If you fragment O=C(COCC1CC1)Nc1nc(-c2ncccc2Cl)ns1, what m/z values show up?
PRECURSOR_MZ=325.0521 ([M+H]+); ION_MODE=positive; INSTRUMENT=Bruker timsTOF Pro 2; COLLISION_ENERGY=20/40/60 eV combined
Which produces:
strong (>30%): 139.0061 213.0000 225.0000 271.0058 325.0527
medium (5-30%): 87.0270 170.9782 187.0541 252.9949 267.0472
weak (<5%): 75.0019 83.0247 111.9953 133.0071 185.9889 283.0060
Ion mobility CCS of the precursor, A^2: 175.8
